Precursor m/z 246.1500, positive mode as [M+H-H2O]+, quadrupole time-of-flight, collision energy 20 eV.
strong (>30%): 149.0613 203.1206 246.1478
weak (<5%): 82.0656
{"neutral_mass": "263.1521", "candidate_formulas": "C12H22FNO4 (0.0 ppm), C8H21N7OS (+1.7 ppm), C15H21NO3 (+4.3 ppm), C9H22N5O2P (+8.3 ppm), C10H19F2N5O (-9.4 ppm); 9 CHNOPSFCl formulas within 10 ppm", "formula": "C15H21NO3", "fragments": "149.0613 C9H9O2+, 82.0656 C5H8N+", "groups": "alcohol; secondary amine; benzene ring", "smiles": "C1(O)CCC(NCc2cccc3c2OCCO3)CC1"}
